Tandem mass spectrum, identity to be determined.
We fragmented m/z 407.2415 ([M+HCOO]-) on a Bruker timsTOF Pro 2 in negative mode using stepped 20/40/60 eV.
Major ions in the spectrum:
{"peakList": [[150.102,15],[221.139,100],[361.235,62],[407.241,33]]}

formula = C18H30N6O2
smiles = CC(=O)NCC1CN(C(=O)NCC2(N(C)C)CC2)CC1c1cncn1C
